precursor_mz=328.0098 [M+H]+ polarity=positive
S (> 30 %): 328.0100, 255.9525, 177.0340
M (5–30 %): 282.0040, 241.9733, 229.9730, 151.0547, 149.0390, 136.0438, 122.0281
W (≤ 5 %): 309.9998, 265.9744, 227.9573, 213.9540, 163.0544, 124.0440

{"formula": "C12H11BrFN3O2", "fragments": "309.9998 C12H10BrFN3O+; 282.0040 C11H10BrFN3+; 255.9525 C8H4BrFN3O+; 241.9733 C8H6BrFN3+; 229.9730 C7H6BrFN3+; 136.0438 C7H5FN2+", "smiles": "O=C(CC1COC1)Nc1nc2cc(Br)c(F)cc2[nH]1", "instrument": "Bruker timsTOF Pro 2", "collision_energy": "20/40/60 eV combined", "ccs": "164.9"}
